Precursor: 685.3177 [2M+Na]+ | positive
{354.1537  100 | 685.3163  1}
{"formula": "C16H21N5O3", "instrument": "Bruker timsTOF Pro 2", "collision_energy": "20 eV", "ccs": "251.5"}
